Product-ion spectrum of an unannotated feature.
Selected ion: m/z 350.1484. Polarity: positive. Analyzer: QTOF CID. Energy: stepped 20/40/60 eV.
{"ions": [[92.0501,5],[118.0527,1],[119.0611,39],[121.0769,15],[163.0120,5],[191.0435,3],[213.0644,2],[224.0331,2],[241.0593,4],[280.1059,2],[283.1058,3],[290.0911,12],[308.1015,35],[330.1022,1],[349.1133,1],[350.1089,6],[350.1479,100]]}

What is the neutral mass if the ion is [M+H]+? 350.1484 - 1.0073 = 349.1411 Da.
Mass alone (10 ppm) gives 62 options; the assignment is C18H18F3N3O, error +2.7 ppm, RDBE 10.
Reading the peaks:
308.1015 C15H13F3N3O+, loss of propene (C3H6)
290.0911 C15H11F3N3+, loss of C3H8O
Fragment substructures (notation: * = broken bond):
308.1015 *c1nccc(C(=O)N(c2cccc(C(F)(F)F)c2)C(C)C)n1
Record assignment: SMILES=CC(C)N(C(=O)c1ccnc(C2CC2)n1)c1cccc(C(F)(F)F)c1; formula=C18H18F3N3O
